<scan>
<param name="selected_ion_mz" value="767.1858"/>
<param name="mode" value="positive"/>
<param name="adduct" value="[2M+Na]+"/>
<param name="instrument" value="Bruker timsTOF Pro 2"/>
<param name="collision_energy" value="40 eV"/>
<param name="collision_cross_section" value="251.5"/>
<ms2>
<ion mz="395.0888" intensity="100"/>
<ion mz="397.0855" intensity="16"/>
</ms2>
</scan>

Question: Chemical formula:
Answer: C18H17ClN4O3
Question: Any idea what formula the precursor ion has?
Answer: C36H34Cl2N8NaO6+
Question: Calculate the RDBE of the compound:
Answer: 12
